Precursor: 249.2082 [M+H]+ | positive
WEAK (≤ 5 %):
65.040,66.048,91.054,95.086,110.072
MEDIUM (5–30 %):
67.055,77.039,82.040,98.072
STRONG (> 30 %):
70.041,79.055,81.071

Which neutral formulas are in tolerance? C14H24N4 (+3.3 ppm), C13H29ClN2 (-4.0 ppm), C13H28O4 (+8.7 ppm); 4 CHNOPSFCl formulas within 10 ppm
Assigned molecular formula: C14H24N4
The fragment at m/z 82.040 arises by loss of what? C11H21N
Calc. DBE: 5
Which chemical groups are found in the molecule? secondary amine
SMILES: CCn1nncc1CNC1CC2(CCCCC2)C1
Instrument: Bruker timsTOF Pro 2
Energy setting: 60 eV
CCS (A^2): 170.0
